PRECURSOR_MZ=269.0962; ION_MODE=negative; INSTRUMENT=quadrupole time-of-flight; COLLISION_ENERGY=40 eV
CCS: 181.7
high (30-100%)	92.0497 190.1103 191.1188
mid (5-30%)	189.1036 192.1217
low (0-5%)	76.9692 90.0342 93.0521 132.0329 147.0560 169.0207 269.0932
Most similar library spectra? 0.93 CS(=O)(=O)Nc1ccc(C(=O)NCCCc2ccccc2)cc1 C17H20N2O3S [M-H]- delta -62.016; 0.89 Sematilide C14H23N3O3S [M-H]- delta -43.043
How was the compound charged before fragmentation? [M-H]-
Monoisotopic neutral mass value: 270.1038
Suggest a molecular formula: C12H18N2O3S
Note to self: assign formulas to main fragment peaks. 191.1188 C11H15N2O-; 190.1103 C11H14N2O-; 189.1036 C11H13N2O-; 92.0497 C6H6N-; 76.9692 CHO2S-
Give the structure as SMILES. O=S(C)(=O)Nc1ccc(C(=O)NCC(C)C)cc1
